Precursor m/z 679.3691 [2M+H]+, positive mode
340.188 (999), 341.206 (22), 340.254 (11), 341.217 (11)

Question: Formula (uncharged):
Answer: C17H21N7O
Question: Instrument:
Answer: Bruker timsTOF Pro 2
Question: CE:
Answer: 20 eV
Question: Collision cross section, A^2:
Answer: 240.1
